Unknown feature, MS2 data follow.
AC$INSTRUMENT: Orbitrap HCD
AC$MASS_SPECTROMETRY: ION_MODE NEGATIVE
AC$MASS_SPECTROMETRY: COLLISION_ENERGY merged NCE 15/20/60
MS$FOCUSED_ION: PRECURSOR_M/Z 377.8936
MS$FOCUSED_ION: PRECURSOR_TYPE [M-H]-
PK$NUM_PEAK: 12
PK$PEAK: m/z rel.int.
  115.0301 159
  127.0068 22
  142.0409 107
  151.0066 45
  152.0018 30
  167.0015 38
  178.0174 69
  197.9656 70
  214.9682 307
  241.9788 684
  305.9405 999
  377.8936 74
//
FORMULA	C8H8Cl3N3O4S2
SMILES	NS(=O)(=O)c1cc2c(cc1Cl)NC(C(Cl)Cl)NS2(=O)=O
NAME	6-Chloro-3-(dichloromethyl)-3,4-dihydro-2H-1,2,4-benzothiadiazine-7-sulfonamide 1,1-dioxide
